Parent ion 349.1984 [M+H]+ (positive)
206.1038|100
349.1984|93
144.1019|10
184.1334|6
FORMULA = C16H24N6O3
FRAGMENTS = 206.1038 C9H12N5O+, 184.1334 C10H18NO2+, 144.1019 C7H14NO2+
SMILES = COC(=O)C1CCN(CCCNc2nc3c(cnn3C)c(=O)[nH]2)CC1
INSTRUMENT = Orbitrap ID-X
COLLISION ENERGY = NCE 20%
